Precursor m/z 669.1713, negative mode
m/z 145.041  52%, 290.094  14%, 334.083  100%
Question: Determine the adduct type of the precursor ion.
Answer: [2M-H]-
Question: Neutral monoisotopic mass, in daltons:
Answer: 335.0906
Question: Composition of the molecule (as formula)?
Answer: C18H13N3O4
Question: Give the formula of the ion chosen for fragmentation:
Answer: C36H25N6O8-
Question: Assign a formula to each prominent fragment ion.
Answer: 334.083 C18H12N3O4-; 290.094 C17H12N3O2-; 145.041 C8H5N2O-
Question: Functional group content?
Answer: carboxylic acid; amide; benzene ring; pyridine
Question: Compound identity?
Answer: 1-[5-(pyridin-4-yl)-1,2-oxazole-3-carbonyl]-2,3-dihydro-1H-indole-3-carboxylic acid
Question: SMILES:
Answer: C1(C(=O)O)CN(C(=O)c2cc(-c3ccncc3)on2)c2ccccc21
Question: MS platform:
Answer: Bruker timsTOF Pro 2
Question: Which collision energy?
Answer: 20 eV
Question: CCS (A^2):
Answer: 244.4
